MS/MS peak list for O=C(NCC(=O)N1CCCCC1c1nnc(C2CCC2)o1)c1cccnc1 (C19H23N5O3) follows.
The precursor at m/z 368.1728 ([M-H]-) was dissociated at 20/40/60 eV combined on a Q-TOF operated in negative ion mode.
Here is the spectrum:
strong (>30%): 286.1314 368.1731 269.1051 98.0615
medium (5-30%): 121.0405 122.0241 161.0356 186.0307 206.1297
weak (<5%): 78.0353 117.0450 244.1089 242.0937 142.0408 99.0455 207.0887
Ion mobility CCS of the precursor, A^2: 189.3
